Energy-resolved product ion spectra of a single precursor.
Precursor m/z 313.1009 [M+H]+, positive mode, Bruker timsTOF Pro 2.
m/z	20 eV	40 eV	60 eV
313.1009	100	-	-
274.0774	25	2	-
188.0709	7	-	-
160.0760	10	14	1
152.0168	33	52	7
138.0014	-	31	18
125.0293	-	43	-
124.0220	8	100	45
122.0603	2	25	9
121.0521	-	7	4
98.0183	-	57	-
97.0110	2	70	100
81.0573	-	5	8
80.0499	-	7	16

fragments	274.0774 C14H14N2O2S+, 160.0760 C10H10NO+, 152.0168 C7H6NOS+, 138.0014 C6H4NOS+, 125.0293 C6H7NS+, 124.0220 C6H6NS+, 122.0603 C7H8NO+
formula	C17H16N2O2S
smiles	c1cc(OCC#C)ccc1N(C)C(=O)c1scnc1C1CC1
